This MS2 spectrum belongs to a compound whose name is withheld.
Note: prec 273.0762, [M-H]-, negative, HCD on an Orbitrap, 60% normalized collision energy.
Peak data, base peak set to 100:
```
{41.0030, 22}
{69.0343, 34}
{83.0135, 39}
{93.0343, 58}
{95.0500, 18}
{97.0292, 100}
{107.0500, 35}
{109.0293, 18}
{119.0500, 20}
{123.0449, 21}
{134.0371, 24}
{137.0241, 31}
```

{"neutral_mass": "274.0841", "precursor_ion": "C15H13O5-", "fragments": "137.0241 C7H5O3-; 134.0371 C8H6O2-; 123.0449 C7H7O2-; 119.0500 C8H7O-; 107.0500 C7H7O-; 97.0292 C5H5O2-; 93.0343 C6H5O-; 41.0030 C2HO-", "formula": "C15H14O5", "rdbe": "9", "class": "Flavans", "np_class": "Shikimates and Phenylpropanoids > Flavonoids", "groups": "phenol, alcohol, benzene ring", "name": "(+)-Afzelechin", "smiles": "Oc1ccc(C2Oc3cc(O)cc(O)c3CC2O)cc1", "reported_from": "Prunus persica, Cassia fistula, Camellia sinensis and others"}
